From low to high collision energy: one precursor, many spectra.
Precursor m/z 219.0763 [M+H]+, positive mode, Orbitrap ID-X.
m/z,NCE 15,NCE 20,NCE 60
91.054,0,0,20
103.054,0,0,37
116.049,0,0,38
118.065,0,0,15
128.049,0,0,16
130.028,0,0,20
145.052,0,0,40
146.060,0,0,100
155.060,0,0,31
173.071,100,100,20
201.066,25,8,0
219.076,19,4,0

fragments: 201.066 C11H9N2O2+, 173.071 C10H9N2O+, 155.060 C10H7N2+, 130.028 C8H4NO+
formula: C11H10N2O3
smiles: Cc1nn(CC(=O)O)c(=O)c2ccccc12
